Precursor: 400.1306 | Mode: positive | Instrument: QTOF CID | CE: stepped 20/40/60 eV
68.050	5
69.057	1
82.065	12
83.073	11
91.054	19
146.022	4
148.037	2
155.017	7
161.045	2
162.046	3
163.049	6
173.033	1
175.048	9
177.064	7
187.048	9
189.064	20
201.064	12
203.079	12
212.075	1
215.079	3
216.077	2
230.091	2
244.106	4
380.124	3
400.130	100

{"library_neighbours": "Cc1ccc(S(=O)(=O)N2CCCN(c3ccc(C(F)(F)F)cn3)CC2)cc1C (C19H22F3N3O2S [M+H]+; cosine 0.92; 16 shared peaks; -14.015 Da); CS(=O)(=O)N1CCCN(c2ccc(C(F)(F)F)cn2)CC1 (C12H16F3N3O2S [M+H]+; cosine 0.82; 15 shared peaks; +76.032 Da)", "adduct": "[M+H]+", "neutral_mass": "399.1228", "candidate_formulas": "C18H20F3N3O2S (+1.2 ppm), C13H23FN3O8P (+6.6 ppm), C13H27ClN5O3PS (-6.9 ppm); 153 CHNOPSFCl formulas within 10 ppm", "formula": "C18H20F3N3O2S", "fragments": "203.079 C9H10F3N2+; 201.064 C9H8F3N2+; 189.064 C8H8F3N2+; 187.048 C8H6F3N2+; 175.048 C7H6F3N2+; 91.054 C7H7+; 83.073 C5H9N+; 82.065 C5H8N+", "smiles": "FC(F)(F)c1ccc(N2CCCN(S(=O)(=O)c3ccc(C)cc3)CC2)nc1"}
